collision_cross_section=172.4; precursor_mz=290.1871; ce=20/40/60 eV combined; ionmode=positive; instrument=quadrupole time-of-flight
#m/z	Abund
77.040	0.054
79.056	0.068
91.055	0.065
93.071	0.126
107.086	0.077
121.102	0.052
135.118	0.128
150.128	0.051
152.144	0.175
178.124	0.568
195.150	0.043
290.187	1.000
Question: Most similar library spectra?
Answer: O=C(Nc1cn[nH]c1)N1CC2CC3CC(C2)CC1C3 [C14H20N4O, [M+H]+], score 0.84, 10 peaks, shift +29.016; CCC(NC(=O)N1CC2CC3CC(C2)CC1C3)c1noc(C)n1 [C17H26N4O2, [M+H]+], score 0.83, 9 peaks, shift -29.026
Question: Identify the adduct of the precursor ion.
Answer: [M+H]+
Question: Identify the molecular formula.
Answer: C16H23N3O2
Question: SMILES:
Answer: Cc1cc(CNC(=O)N2CC3C4CCC(CC4)C3C2)on1
